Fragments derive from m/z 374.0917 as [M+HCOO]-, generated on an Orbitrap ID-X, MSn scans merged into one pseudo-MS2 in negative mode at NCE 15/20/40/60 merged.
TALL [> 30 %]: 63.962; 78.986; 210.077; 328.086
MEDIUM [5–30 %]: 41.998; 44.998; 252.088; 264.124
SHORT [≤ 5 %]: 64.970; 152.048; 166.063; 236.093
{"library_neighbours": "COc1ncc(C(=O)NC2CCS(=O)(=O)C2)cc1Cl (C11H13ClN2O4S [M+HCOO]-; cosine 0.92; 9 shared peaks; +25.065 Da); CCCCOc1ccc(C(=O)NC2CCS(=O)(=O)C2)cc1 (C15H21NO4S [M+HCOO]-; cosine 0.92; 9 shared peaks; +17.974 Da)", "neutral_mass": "329.0933", "candidate_formulas": "C9H18Cl2FN7O (+0.3 ppm), C14H19NO6S (+0.6 ppm), C12H17Cl2N7 (+3.8 ppm); 29 CHNOPSFCl formulas within 5 ppm", "formula": "C14H19NO6S", "fragments": "328.086 C14H18NO6S-; 264.124 C14H18NO4-; 236.093 C12H14NO4-; 210.077 C10H12NO4-; 166.063 C9H10O3-; 78.986 CH3O2S-; 63.962 O2S-; 41.998 CNO-", "neutral_losses": "CH2O2 (formic acid from the adduct) to 328.086", "diagnostic_ions": "41.998 = cyanate", "groups": "amide; sulfone; methoxy; benzene ring", "smiles": "COc1cc(C(=O)NC2CCS(=O)(=O)C2)cc(OC)c1OC"}
